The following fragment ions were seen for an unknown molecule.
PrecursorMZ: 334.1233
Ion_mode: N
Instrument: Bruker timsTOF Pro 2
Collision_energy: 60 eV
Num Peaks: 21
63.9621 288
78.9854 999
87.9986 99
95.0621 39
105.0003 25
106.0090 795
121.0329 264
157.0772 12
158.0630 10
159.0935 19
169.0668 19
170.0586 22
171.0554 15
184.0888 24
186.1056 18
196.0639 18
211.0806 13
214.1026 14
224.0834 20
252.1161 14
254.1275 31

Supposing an [M-H]- ion, M works out to 334.1233 + 1.0073 = 335.1306 Da.
We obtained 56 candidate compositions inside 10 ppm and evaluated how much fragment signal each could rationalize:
C16H21N3O3S +0.6 ppm, 100%
C10H22N7O2PS +3.7 ppm, 100%
C14H26NO4PS -4.3 ppm, 99%
C9H18FN9O2S +5.2 ppm, 100%
Fragment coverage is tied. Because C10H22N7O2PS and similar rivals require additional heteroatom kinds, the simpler C16H21N3O3S is chosen (+0.6 ppm; RDBE 8).
Fragments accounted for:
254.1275 C15H16N3O-, loss of CH4O2S
121.0329 C4H9O2S-, loss of C12H11N3O
95.0621 C5H7N2-, loss of C11H13NO3S
78.9854 CH3O2S-, loss of C15H17N3O
63.9621 O2S-, loss of C16H20N3O
Our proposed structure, Cc1cc(C)n(-c2cccc(NC(=O)C(C)(C)S(C)(=O)=O)c2)n1, matches the formula C16H21N3O3S.
